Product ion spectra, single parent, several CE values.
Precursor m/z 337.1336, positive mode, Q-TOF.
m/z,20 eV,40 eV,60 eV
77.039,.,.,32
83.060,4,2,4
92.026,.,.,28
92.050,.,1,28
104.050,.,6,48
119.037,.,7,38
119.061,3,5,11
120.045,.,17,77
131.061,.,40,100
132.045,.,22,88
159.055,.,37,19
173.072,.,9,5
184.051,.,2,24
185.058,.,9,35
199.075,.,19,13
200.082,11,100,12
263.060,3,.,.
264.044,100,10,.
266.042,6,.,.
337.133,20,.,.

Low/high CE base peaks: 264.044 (C11H10N3O3S+) / 131.061 (C8H7N2+).
Question: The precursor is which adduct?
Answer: [M+H]+
Question: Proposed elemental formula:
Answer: C15H20N4O3S
Question: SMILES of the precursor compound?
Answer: CCC(C)NC(=O)c1ccccc1NS(=O)(=O)c1cn(C)cn1
